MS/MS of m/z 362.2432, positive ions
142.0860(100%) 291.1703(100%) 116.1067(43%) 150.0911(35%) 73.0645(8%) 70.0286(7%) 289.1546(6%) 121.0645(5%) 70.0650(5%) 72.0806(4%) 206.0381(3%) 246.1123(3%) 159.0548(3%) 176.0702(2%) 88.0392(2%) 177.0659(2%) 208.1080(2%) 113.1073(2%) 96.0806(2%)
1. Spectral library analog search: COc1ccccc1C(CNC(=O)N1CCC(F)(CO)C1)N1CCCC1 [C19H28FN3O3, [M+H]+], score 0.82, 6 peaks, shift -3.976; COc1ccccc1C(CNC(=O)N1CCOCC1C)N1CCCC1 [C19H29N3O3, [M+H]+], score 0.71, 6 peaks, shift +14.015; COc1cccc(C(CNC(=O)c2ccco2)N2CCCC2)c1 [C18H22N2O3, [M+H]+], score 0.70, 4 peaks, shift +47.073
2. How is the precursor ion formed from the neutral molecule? [M+H]+
3. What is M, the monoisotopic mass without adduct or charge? 361.2365
4. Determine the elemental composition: C20H31N3O3
5. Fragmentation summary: 291.1703 C16H23N2O3+, 150.0911 C9H12NO+, 142.0860 C7H12NO2+, 116.1067 C6H14NO+, 73.0645 C4H9O+
6. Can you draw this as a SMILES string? COc1ccc(C(CNC(=O)N2CCOC(C)(C)C2)N2CCCC2)cc1
7. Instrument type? Orbitrap ID-X
8. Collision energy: NCE 30%
